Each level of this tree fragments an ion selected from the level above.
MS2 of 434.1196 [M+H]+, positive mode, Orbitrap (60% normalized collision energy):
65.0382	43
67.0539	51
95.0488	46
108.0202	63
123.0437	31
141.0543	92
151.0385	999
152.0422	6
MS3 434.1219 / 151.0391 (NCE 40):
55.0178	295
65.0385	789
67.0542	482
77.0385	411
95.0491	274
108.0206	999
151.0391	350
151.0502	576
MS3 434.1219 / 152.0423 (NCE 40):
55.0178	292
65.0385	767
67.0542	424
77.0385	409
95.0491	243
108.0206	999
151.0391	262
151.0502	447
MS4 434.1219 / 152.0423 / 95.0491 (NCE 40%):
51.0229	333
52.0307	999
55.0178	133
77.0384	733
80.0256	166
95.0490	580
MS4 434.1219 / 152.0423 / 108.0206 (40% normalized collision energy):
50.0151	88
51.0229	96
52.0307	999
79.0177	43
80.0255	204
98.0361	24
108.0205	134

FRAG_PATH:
C22H19F3NO5+, minus C14H12F3NO2 gives C8H7O3+
Elemental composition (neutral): C22H18F3NO5. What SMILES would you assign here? COc1cccc(Oc2ccc(C(F)(F)F)cc2NC(=O)c2ccc(O)c(OC)c2)c1.
